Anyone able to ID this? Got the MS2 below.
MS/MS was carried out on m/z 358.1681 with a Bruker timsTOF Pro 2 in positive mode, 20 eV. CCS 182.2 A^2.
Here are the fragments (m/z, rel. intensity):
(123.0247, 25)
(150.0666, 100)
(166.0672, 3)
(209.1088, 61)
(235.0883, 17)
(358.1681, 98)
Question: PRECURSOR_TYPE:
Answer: [M+H]+
Question: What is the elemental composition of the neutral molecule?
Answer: C18H20FN5O2
Question: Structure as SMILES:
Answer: CCc1ncc(NC(=O)N2CCN(C(=O)c3cccc(F)c3)CC2)cn1
